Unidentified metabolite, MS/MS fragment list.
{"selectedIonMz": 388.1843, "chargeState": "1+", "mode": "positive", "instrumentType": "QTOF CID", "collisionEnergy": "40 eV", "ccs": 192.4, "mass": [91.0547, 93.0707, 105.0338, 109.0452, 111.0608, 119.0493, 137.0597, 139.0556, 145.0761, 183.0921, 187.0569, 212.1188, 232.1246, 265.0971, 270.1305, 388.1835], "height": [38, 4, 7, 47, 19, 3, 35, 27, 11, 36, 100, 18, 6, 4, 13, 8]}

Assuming [M+H]+, subtracting the adduct gives 388.1843 - 1.0073 = 387.1770 Da for the neutral.
Accurate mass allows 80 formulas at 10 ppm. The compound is C21H23F2N3O2 (+3.1 ppm, 11 rings plus double bonds).
Can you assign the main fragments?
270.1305 C14H18F2NO2+, loss of C7H6N2
187.0569 C9H9F2O2+, loss of C12H15N3
183.0921 C12H11N2+, loss of C9H13F2NO2
145.0761 C9H9N2+, loss of C12H15F2NO2
139.0556 C8H8FO+, loss of C13H16FN3O
137.0597 C8H9O2+, loss of C13H15F2N3
111.0608 C7H8F+, loss of C14H16FN3O2
109.0452 C7H6F+, loss of C14H18FN3O2
91.0547 C7H7+, loss of C14H17F2N3O2; benzyl/tropylium
Portions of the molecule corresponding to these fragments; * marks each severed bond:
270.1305 *C1CCN(Cc2cccc(OC)c2OC(F)F)CC1
187.0569 *Cc1cccc(OC)c1OC(F)F
183.0921 *CCC(CC*)c1c[nH]c2ncccc12
137.0597 *Cc1cccc(OC)c1O*
We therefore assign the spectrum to COc1cccc(CN2CCC(c3c[nH]c4ncccc34)CC2)c1OC(F)F, a compound of formula C21H23F2N3O2.
